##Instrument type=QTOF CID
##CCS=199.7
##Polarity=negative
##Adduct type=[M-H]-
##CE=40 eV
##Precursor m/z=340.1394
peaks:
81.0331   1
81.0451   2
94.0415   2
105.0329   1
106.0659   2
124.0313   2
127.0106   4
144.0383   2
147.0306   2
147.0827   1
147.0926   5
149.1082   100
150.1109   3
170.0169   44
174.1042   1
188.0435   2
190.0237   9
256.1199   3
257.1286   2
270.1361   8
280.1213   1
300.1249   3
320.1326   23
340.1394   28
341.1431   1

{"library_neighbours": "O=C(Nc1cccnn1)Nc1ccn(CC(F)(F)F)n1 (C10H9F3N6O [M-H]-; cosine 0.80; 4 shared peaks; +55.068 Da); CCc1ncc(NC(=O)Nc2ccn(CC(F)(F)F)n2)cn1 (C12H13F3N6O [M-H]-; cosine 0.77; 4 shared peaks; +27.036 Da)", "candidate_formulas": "C15H18F3N5O (+1.0 ppm), C17H27NO2S2 (-4.8 ppm), C14H22F3NO5 (+4.9 ppm), C11H25Cl2N7O (-9.0 ppm); 45 CHNOPSFCl formulas within 10 ppm", "formula": "C15H18F3N5O", "fragments": "320.1326 C15H16F2N5O-; 170.0169 C6H2F2N3O-; 149.1082 C9H13N2-", "smiles": "O=C(Nc1ccn(CC(F)(F)F)n1)c1cc(C2CCCCC2)n[nH]1"}
